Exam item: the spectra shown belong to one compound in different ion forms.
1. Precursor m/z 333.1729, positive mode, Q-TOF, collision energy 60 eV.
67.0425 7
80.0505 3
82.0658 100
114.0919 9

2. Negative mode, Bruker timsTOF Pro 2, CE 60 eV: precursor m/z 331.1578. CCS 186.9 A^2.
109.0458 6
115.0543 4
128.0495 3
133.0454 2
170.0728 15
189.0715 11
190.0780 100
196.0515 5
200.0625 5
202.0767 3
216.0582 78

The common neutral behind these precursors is 332.1656 from 333.1729 as [M+H]+; 332.1651 from 331.1578 as [M-H]-.
{"formula": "C17H21FN4O2", "fragments": "from the [M-H]- precursor, 216.0582 C11H7FN3O-, 196.0515 C11H6N3O-, 190.0780 C10H9FN3-, 170.0728 C10H8N3-, 109.0458 C7H6F-", "smiles": "COC1CC(C(=O)Nc2cc(-c3cc(C)ccc3F)n[nH]2)N(C)C1", "name": "(2S,4S)-N-[3-(2-fluoro-5-methylphenyl)-1H-pyrazol-5-yl]-4-methoxy-1-methylpyrrolidine-2-carboxamide"}
